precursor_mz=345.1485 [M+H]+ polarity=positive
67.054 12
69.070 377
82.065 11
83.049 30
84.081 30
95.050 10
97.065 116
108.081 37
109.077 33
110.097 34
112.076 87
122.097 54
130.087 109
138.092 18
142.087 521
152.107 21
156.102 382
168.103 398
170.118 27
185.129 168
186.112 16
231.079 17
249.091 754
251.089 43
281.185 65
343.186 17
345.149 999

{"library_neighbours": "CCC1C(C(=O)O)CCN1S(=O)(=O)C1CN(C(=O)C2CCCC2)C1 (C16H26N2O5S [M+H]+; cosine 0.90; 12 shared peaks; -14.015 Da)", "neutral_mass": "344.1406", "formula": "C15H24N2O5S", "fragments": "249.091 C9H17N2O4S+; 97.065 C6H9O+; 69.070 C5H9+", "smiles": "CC1CN(S(=O)(=O)C2CN(C(=O)C3CCCC3)C2)CC1C(=O)O", "name": "rac-(3R,4R)-1-[(1-cyclopentanecarbonylazetidin-3-yl)sulfonyl]-4-methylpyrrolidine-3-carboxylic acid", "instrument": "Bruker timsTOF Pro 2", "collision_energy": "stepped 20/40/60 eV", "ccs": "180.5"}
